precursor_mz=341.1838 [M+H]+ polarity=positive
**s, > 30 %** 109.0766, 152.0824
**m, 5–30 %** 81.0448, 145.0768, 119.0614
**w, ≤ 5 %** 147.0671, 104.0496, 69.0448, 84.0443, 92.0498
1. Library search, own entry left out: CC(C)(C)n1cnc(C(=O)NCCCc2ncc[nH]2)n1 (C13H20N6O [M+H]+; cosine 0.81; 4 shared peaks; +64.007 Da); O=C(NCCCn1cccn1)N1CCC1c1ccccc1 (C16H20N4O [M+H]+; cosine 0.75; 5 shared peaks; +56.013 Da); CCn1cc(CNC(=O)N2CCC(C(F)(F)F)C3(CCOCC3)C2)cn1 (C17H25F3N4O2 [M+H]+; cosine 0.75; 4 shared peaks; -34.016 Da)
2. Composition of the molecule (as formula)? C16H20N8O
3. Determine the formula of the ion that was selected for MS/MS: C16H21N8O+
4. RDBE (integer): 11
5. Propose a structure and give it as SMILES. CC(NC(=O)NCCCn1cccn1)c1nnnn1-c1ccccc1
6. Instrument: Bruker timsTOF Pro 2
7. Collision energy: 40 eV
8. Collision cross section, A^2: 177.8
